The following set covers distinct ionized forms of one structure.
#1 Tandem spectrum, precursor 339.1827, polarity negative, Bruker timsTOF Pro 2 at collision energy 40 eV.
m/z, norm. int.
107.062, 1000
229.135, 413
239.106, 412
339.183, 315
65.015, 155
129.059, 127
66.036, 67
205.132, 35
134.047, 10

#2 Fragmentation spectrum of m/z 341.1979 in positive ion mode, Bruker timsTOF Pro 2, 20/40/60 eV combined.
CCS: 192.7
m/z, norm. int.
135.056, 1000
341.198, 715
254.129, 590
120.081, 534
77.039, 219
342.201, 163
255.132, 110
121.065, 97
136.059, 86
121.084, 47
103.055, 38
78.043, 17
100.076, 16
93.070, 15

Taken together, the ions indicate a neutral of 340.1900 from 339.1827 as [M-H]-; 340.1906 from 341.1979 as [M+H]+.
- Formula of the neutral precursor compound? C19H24N4O2
- Fragmentation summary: from the [M+H]+ precursor, 254.129 C15H16N3O+, 135.056 C7H7N2O+, 120.081 C8H10N+, 103.055 C8H7+, 77.039 C6H5+
- Can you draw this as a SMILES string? O=C(Nc1ccc(CCN2CCOCC2)cc1)c1cc(C2CC2)[nH]n1
- What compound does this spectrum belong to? 5-cyclopropyl-N-{4-[2-(morpholin-4-yl)ethyl]phenyl}-1H-pyrazole-3-carboxamide
